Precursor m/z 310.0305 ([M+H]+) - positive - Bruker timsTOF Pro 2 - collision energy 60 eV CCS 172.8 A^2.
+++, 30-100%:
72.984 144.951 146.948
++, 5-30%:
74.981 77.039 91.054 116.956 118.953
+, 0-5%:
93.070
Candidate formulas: C14H12ClNO3S (+1.9 ppm), C20H7NOS (-5.2 ppm), C9H10ClF2N5OS (-9.8 ppm); 77 CHNOPSFCl formulas within 10 ppm. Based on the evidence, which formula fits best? C14H12ClNO3S. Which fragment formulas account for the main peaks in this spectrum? 144.951 C5H2ClOS+, 116.956 C4H2ClS+, 91.054 C7H7+. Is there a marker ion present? 77.039 = phenyl. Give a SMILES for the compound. Cc1cc(NC(=O)c2ccc(Cl)s2)cc(C(=O)O)c1C.
